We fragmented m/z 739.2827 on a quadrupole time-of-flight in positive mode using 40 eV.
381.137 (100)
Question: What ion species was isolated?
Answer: [2M+Na]+
Question: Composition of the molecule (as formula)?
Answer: C18H22N4O2S
